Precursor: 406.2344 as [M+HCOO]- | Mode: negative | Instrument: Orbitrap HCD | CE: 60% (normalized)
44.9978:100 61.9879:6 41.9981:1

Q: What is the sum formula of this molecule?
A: C20H31N3O3
Q: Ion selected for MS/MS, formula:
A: C21H32N3O5-
Q: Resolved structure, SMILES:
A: COc1ccc(CC2CCN(C(=O)NCCNC(=O)C(C)C)CC2)cc1
